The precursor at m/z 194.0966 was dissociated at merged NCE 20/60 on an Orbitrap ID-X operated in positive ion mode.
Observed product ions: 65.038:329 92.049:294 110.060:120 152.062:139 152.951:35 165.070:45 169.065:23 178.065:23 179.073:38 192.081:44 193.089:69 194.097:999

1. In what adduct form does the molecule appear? [M+H]+
2. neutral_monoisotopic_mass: 193.0891
3. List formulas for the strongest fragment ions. 193.089 C14H11N+, 179.073 C13H9N+, 92.049 C6H6N+
4. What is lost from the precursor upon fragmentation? CH3 (a methyl radical) to 179.073
5. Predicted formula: C14H11N
6. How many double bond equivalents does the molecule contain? 10
7. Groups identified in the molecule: benzene ring, pyridine, alkyne
8. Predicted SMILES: Cc1cccc(C#Cc2ccccc2)n1
9. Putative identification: MPEP
